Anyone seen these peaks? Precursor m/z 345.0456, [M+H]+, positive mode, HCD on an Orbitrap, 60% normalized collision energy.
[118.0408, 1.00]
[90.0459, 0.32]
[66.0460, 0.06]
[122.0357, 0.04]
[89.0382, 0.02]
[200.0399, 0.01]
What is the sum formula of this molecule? C17H13ClN2O2S. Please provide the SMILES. O=C(Nc1nccs1)c1ccc(COc2ccc(Cl)cc2)cc1.
